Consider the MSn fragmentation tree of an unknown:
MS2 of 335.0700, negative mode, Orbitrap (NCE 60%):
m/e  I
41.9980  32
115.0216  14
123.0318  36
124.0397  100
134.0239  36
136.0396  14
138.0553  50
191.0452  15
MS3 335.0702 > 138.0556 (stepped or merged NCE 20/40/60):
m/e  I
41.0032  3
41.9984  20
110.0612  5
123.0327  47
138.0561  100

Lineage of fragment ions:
C15H15N2O5S- -(C8H7NO3S)-> C7H8NO2-
adduct: [M-H]-
formula: C15H16N2O5S
smiles: CC1SC(C)C(=O)N(CC(=O)Nc2ccc3c(c2)OCO3)C1=O
